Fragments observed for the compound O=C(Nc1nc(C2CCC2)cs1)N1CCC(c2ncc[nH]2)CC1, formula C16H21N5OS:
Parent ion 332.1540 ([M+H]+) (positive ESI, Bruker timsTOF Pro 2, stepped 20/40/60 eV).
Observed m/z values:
strong (>30%): 181.0436 153.0123 152.1188
medium (5-30%): 150.1031 135.0923
weak (<5%): 332.1549 183.0408 155.0094 126.0011 85.0110 82.0654
Ion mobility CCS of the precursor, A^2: 180.8
